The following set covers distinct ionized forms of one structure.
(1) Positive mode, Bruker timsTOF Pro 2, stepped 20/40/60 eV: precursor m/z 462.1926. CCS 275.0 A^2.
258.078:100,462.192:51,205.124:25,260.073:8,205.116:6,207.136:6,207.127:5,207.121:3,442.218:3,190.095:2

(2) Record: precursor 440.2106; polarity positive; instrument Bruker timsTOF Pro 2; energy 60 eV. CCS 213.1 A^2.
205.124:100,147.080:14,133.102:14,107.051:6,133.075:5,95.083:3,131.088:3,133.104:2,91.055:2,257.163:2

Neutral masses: 439.2034 from 462.1926 as [M+Na]+, 439.2033 from 440.2106 as [M+H]+.
1. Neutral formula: C22H33NO6S
2. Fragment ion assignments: from the [M+H]+ precursor, 205.124 C13H17O2+; 147.080 C10H11O+; 133.102 C10H13+; 107.051 C7H7O+
3. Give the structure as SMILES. CCN(C(=O)C(C)OC(=O)c1cc(C(C)C)cc(C(C)C)c1O)C1CCS(=O)(=O)C1
4. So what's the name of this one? 1-[(1,1-dioxo-1lambda6-thiolan-3-yl)(ethyl)carbamoyl]ethyl 2-hydroxy-3,5-bis(propan-2-yl)benzoate
